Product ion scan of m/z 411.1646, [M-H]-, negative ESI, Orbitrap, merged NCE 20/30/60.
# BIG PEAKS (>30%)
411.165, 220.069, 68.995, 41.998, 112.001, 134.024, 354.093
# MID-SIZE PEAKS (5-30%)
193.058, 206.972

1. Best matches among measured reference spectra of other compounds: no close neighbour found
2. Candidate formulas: C19H23F3N4O3 (-0.8 ppm), C15H29ClN4O7 (-1.5 ppm), C12H20F4N10O2 (+2.9 ppm), C16H24F4N4O4 (-3.6 ppm); 68 CHNOPSFCl formulas within 5 ppm
3. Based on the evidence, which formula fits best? C19H23F3N4O3
4. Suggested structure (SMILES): CCCCOc1ccc(NC(=O)N2CCC(c3nnc(C(F)(F)F)o3)CC2)cc1
